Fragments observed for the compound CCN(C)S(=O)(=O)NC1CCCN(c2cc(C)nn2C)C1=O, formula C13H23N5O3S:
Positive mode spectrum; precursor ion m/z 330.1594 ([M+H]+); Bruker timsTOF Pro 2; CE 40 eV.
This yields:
Strong at m/z 112.088 [C5H10N3+], 113.072 [C5H9N2O+], 124.088 [C6H10N3+], 179.130 [C9H15N4+], 207.125 [C10H15N4O+], 243.091 [C9H15N4O2S+], 271.086 [C10H15N4O3S+].
Medium at m/z 164.119 [C9H14N3+].
